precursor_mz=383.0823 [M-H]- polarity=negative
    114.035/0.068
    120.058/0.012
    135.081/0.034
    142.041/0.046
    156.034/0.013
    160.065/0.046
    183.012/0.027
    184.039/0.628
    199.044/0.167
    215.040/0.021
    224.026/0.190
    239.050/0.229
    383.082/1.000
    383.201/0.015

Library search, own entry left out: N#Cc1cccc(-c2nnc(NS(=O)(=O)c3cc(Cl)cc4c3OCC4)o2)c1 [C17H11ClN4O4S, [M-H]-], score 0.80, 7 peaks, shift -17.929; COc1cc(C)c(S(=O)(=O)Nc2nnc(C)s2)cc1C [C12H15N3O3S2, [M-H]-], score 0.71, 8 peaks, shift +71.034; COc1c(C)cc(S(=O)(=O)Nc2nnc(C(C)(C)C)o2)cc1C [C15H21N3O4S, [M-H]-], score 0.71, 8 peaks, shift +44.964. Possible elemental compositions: C18H16N4O4S (+0.9 ppm), C20H18Cl2N4 (-3.3 ppm), C25H17ClO2 (-5.5 ppm), C22H18ClFO3 (-8.5 ppm), C16H26Cl2O4S (-8.6 ppm); 178 CHNOPSFCl formulas within 10 ppm. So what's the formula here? C18H16N4O4S. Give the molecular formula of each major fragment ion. 199.044 C9H11O3S-; 142.041 C8H4N3-; 135.081 C9H11O-. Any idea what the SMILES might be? COc1cc(C)c(S(=O)(=O)Nc2nnc(-c3cccc(C#N)c3)o2)cc1C. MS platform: Bruker timsTOF Pro 2. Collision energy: 20/40/60 eV combined. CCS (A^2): 190.9.
